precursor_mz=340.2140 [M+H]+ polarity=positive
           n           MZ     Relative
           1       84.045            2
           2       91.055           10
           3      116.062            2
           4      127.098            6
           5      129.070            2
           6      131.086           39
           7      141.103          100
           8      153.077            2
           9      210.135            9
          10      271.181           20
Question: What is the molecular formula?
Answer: C19H25N5O
Question: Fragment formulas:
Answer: 271.181 C17H23N2O+; 210.135 C9H16N5O+; 141.103 C7H13N2O+; 131.086 C10H11+; 91.055 C7H7+
Question: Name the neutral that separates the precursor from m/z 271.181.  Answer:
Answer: C2H3N3
Question: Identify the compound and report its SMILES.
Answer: CC(Cn1cncn1)NC(=O)N(C1CC1)C1CCCc2ccccc21
Question: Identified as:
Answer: 1-cyclopropyl-1-(1,2,3,4-tetrahydronaphthalen-1-yl)-3-[1-(1H-1,2,4-triazol-1-yl)propan-2-yl]urea
Question: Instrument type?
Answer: Bruker timsTOF Pro 2
Question: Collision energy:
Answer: 20/40/60 eV combined
Question: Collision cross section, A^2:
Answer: 174.8
